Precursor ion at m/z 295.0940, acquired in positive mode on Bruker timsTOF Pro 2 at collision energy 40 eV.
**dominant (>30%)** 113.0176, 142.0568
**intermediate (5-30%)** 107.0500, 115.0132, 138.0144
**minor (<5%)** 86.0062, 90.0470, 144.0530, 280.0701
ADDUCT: [M+H]+
FORMULA: C14H18N2OS2
SMILES: CCCc1cnc(NCc2ccc(S(C)=O)cc2)s1
